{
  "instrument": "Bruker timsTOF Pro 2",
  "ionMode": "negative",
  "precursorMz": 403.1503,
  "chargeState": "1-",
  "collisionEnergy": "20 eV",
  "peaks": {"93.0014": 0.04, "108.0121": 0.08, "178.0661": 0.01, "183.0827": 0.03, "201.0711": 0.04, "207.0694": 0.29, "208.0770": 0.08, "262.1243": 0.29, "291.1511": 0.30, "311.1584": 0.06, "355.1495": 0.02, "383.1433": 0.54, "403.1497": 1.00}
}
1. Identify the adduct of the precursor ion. [M-H]-
2. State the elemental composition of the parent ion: C21H24FN2O3S-
3. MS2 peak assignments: 383.1433 C21H23N2O3S-, 262.1243 C18H16NO-, 208.0770 C14H10NO-, 207.0694 C14H9NO-, 108.0121 C2H6NO2S-, 93.0014 C2H5O2S-
4. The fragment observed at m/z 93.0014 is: C2H5O2S-
5. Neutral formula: C21H25FN2O3S
6. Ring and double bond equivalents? 10
7. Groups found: amide, sulfonamide, benzene ring, piperidine, aryl fluoride
8. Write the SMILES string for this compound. CCS(=O)(=O)N1CCC(C(=O)NCc2ccc(-c3ccccc3)cc2F)CC1
